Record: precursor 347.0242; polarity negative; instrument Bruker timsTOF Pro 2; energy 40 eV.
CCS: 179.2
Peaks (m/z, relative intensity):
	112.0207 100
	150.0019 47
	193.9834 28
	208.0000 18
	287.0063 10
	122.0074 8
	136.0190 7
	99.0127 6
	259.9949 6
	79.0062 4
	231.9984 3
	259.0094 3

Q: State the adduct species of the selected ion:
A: [M-H]-
Q: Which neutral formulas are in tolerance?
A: C14H12ClF3N2OS (+1.1 ppm), C11H9N8O2PS (+2.3 ppm), C10H8N10OS2 (-2.6 ppm), C11H19Cl2FN2OS2 (+4.3 ppm), C13H10F2O9 (+6.3 ppm); 136 CHNOPSFCl formulas within 10 ppm
Q: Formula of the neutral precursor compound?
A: C14H12ClF3N2OS
Q: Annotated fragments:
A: 287.0063 C14H8ClN2OS-, 259.9949 C13H7ClNOS-, 193.9834 C9H5ClNS-, 150.0019 C7H4NOS-, 112.0207 C5H3FNO-
Q: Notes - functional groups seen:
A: amide, benzene ring, thiazole, trifluoromethyl, aryl chloride
Q: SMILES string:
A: O=C(CCC(F)(F)F)NCc1cnc(-c2ccc(Cl)cc2)s1
